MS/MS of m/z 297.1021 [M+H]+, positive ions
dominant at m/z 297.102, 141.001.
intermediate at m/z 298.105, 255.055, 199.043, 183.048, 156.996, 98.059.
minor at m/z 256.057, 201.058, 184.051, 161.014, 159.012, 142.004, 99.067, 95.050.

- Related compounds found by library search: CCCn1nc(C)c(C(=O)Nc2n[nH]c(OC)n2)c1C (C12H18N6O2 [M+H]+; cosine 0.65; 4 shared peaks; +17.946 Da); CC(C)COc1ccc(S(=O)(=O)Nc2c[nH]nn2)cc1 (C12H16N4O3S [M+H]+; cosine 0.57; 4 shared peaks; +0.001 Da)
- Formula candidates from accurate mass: C10H10F2N8O (+0.9 ppm), C12H16N4O3S (+1.7 ppm), C10H18F2N4S2 (+2.5 ppm), C18H17O2P (-6.1 ppm), C19H17ClO (-6.7 ppm); 42 CHNOPSFCl formulas within 10 ppm
- What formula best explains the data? C12H16N4O3S
- Precursor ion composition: C12H17N4O3S+
- Major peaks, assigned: 255.055 C9H11N4O3S+, 201.058 C9H13O3S+, 199.043 C9H11O3S+, 183.048 C9H11O2S+, 156.996 C6H5O3S+, 141.001 C6H5O2S+
- Determine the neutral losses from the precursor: C3H6 (propene) to 255.055
- Report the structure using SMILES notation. Cc1nn[nH]c1NS(=O)(=O)c1ccc(OC(C)C)cc1
- Instrument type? Bruker timsTOF Pro 2
- CE: 20 eV
- CCS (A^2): 174.9
